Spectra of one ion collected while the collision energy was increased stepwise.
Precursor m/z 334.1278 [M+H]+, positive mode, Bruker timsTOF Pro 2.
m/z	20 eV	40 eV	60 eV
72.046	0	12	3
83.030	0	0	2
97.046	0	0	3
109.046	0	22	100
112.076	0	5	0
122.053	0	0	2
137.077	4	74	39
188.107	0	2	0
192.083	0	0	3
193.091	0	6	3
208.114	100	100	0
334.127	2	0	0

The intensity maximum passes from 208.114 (C12H15FNO+) at low energy to 109.046 (C7H6F+) at high energy.
FRAGMENTS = 208.114 C12H15FNO+, 137.077 C9H10F+, 109.046 C7H6F+, 72.046 C3H6NO+
FORMULA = C18H20FNO2S
SMILES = CC(C)(C(=O)NCCS(=O)c1ccccc1)c1ccc(F)cc1
